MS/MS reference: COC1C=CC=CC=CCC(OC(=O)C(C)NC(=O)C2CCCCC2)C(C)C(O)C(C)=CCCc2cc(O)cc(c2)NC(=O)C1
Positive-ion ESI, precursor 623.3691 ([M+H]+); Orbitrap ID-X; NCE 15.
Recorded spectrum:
200.1282 7 C10H18NO3+
258.1130 4
334.1802 3
346.2169 3 C24H28NO+
356.2012 3 C25H26NO+
374.2120 100 C25H28NO2+
392.2225 20 C25H30NO3+
406.2383 32 C26H32NO3+
573.3337 6 C35H45N2O5+
605.3613 3 C36H49N2O6+
